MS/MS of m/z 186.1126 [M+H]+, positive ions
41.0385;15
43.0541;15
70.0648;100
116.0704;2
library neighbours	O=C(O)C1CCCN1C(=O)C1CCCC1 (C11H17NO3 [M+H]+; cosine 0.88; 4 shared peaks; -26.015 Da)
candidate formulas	C9H15NO3 (+0.7 ppm)
formula	C9H15NO3
rdbe	3
smiles	CC(C)C(=O)N1CCCC1C(=O)O
instrument	Orbitrap ID-X
collision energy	NCE 60%
